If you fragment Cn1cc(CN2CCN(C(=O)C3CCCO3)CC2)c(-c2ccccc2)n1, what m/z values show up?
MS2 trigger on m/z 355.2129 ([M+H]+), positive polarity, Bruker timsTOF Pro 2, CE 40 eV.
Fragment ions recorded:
**Tall (> 30 %)** 171.0925 [C11H11N2+]
**Medium (5–30 %)** 130.0656, 144.0813, 154.0656 [C11H8N+]
**Short (≤ 5 %)** 103.0549, 115.0545, 116.0498, 127.0545, 156.0687 [C10H8N2+]
CCS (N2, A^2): 186.8
